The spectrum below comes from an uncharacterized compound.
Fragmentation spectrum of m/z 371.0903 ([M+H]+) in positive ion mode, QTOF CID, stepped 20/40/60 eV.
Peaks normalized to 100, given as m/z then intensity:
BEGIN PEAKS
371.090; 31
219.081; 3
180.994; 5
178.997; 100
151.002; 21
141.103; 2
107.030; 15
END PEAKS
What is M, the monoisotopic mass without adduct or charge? 370.0821. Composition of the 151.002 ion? C8H4FS+. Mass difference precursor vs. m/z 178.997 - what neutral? C7H16N2O2S. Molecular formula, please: C16H19FN2O3S2. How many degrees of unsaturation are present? 8. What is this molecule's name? N-{[1-(5-fluoro-1-benzothiophene-2-carbonyl)piperidin-3-yl]methyl}methanesulfonamide. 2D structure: N(CC1CCCN(C(=O)c2cc3cc(F)ccc3s2)C1)S(C)(=O)=O.
